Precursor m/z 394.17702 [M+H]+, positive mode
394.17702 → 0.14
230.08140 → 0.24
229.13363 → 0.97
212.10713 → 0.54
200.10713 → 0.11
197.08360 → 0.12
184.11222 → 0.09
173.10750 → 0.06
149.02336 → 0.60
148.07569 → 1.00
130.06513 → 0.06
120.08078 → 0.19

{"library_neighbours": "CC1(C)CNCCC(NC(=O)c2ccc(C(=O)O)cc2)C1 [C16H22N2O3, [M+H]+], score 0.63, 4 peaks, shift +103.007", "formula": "C22H23N3O4", "smiles": "Cc1ccc2c(c1)C(=O)NC1(CCN(C(=O)c3ccc4c(c3)OCO4)CC1)N2C", "instrument": "Orbitrap ID-X", "collision_energy": "stepped or merged NCE 20/30/60"}
